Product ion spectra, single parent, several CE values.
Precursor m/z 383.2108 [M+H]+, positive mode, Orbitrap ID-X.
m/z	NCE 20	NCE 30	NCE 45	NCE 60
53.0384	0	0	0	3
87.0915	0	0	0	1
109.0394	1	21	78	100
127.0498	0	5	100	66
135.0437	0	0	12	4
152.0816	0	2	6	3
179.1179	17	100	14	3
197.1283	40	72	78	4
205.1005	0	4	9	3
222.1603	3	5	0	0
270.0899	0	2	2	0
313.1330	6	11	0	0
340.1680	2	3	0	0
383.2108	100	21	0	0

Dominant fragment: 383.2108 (C18H31N4O3S+) at low energy, 109.0394 (C5H5N2O+) at high energy.
FORMULA: C18H30N4O3S
SMILES: CCC(CC)n1nc(C(=O)N2CCN(C3CCS(=O)(=O)C3)CC2)cc1C
